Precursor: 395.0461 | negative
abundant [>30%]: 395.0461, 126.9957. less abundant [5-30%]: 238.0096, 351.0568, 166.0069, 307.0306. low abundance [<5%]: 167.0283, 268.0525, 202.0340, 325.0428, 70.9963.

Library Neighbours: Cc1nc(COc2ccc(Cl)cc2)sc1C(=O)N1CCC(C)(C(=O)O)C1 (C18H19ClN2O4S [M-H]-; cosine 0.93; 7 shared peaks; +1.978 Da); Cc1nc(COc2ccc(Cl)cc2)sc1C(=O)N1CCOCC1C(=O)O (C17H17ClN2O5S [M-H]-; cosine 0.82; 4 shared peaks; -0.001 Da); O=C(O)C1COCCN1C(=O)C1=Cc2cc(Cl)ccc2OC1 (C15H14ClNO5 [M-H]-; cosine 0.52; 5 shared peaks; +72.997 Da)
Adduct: [M-H]-
Formula: C17H17ClN2O5S
Precursor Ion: C17H16ClN2O5S-
Groups: carboxylic acid; amide; benzene ring; morpholine; thiazole; aryl chloride
Smiles: O=C(c1sc(COc2ccc(Cl)cc2)nc1C)N1CCOC(C(=O)O)C1
Instrument: Bruker timsTOF Pro 2
Collision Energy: stepped 20/40/60 eV
Ccs: 197.7
